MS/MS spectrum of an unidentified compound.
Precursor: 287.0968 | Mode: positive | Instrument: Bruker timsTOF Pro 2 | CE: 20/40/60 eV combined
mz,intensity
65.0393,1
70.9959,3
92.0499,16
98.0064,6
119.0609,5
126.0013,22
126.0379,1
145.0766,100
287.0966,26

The [M+H]+ assignment implies a neutral mass of 287.0968 - 1.0073 = 286.0895 Da.
Formula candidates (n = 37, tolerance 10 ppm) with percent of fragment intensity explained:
C11H15FN4O2S -1.6 ppm, 100%
C14H14N4OS +2.4 ppm, 100%
C11H12F2N4O3 +6.2 ppm, 100%
C11H18N4OS2 -9.4 ppm, 100%
Fragment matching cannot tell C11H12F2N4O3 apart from C14H14N4OS; the correct formula is C14H14N4OS (+2.4 ppm, RDBE 10).
The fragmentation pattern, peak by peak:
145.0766 C9H9N2+, loss of C5H6N2OS
126.0013 C5H4NOS+, loss of C9H11N3
119.0609 C7H7N2+, loss of C7H8N2OS
98.0064 C4H4NS+, loss of C10H11N3O
The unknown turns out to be N-[1-(1H-1,3-benzodiazol-2-yl)ethyl]-4-methyl-1,3-thiazole-5-carboxamide; its formula is C14H14N4OS and its SMILES is Cc1ncsc1C(=O)NC(C)c1nc2ccccc2[nH]1.
